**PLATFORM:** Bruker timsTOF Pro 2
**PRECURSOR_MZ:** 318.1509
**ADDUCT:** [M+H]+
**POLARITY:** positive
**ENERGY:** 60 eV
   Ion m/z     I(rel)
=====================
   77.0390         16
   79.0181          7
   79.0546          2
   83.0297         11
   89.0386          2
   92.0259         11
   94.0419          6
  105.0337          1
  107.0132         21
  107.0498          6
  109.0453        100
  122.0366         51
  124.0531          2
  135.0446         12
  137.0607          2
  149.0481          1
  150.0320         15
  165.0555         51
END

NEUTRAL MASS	317.1427
FORMULA	C18H20FNO3
PRECURSOR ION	C18H21FNO3+
FRAGMENTS	165.0555 C9H9O3+, 135.0446 C8H7O2+, 122.0366 C7H6O2+, 109.0453 C7H6F+, 77.0390 C6H5+
DIAGNOSTIC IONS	135.0446 = methylenedioxybenzyl or methoxybenzoyl, 109.0453 = fluorobenzyl, 77.0390 = phenyl
SMILES	C(C)(Cc1ccccc1F)NC(=O)c1ccc(OC)cc1OC
